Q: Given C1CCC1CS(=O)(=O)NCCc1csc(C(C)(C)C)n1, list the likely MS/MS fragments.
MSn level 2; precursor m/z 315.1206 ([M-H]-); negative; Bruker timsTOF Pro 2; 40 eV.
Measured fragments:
70.9966 100 C3H3S-
148.0431 92 C5H10NO2S-
78.9735 24 HNO2S-
154.0689 22 C8H12NS-
91.9812 19 CH2NO2S-
133.0312 18 C5H9O2S-
315.1233 15 C14H23N2O2S2-
120.0106 9
183.0959 6 C9H15N2S-
64.9705 4 HO2S-
107.0163 3 C3H7O2S-
CCS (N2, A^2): 185.0
